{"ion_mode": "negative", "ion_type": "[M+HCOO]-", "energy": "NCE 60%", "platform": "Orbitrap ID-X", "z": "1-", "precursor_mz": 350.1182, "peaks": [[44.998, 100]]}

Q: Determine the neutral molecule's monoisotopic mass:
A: 305.1198
Q: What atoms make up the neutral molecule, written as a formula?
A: C15H19N3O2S
Q: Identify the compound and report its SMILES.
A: O=C(Cc1ccsc1)Nc1cnn(CC2CCCCO2)c1
